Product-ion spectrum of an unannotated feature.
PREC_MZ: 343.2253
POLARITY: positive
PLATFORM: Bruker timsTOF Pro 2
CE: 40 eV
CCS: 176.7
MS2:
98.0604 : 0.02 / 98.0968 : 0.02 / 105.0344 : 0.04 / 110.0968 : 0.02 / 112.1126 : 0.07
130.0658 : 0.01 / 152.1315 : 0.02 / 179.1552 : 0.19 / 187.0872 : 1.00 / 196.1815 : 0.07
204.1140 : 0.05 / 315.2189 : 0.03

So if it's [M+H]+, the molecule itself is 343.2253 - 1.0073 = 342.2180 Da.
How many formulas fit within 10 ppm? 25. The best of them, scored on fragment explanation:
C16H31N4O2P -1.3 ppm, 29%
C10H28ClFN10 +2.7 ppm, 92%
C18H26N6O +3.5 ppm, 98%
C10H30N8O3S +5.5 ppm, 73%
Most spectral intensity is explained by C18H26N6O; it sits at +3.5 ppm with RDBE 9.
Peak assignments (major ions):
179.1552 C11H19N2+, loss of C7H8N4O
112.1126 C7H14N+, loss of C11H13N5O
105.0344 C7H5O+, loss of C11H22N6
Confirmed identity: 1-[2-(aminomethyl)-3-methylpiperidin-1-yl]-4-(5-phenyl-2H-1,2,3,4-tetrazol-2-yl)butan-1-one, C18H26N6O, CC1CCCN(C(=O)CCCn2nnc(-c3ccccc3)n2)C1CN
